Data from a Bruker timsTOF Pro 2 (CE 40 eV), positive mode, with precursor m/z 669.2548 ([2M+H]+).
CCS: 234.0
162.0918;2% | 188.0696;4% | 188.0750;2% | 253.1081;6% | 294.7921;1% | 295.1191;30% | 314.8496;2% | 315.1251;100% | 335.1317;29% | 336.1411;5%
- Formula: C16H16F2N4O2
- Groups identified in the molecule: amide, benzene ring, pyrazole
- Translate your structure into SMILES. CC(=O)N1CCc2cc(C(=O)Nc3c(C(F)F)n[nH]c3C)ccc21
